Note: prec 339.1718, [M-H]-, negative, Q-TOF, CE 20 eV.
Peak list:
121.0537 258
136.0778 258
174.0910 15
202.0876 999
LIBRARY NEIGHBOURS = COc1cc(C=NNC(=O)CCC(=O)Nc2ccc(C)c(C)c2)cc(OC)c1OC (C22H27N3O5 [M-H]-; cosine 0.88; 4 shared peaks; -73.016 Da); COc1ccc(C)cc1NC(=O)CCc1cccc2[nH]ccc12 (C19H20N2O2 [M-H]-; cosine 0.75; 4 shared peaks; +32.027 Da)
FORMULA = C20H24N2O3
GROUPS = amide, methoxy, benzene ring
SMILES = COc1ccc(C)cc1NC(=O)CCC(=O)NC(C)c1ccccc1
NAME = N-(2-methoxy-5-methylphenyl)-N'-(1-phenylethyl)butanediamide
